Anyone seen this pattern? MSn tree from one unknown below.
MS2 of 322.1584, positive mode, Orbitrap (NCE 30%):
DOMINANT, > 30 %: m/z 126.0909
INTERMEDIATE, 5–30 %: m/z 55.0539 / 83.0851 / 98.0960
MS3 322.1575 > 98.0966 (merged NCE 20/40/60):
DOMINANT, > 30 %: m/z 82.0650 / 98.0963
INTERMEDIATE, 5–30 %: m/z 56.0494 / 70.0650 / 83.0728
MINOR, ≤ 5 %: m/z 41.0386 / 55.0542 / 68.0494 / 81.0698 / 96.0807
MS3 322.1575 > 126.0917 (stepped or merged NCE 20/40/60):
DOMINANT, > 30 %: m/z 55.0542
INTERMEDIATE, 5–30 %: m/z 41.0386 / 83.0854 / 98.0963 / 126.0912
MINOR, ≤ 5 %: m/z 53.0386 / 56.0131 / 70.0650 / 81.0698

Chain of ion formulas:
C16H24N3O2S+ -(C10H12N2O2S)-> C6H12N+
C16H24N3O2S+ -(C9H12N2OS)-> C7H12NO+
ADDUCT	[M+H]+
FORMULA	C16H23N3O2S
SMILES	C1CCCCN(C(=O)N2CCN(C(=O)c3cccs3)CC2)C1
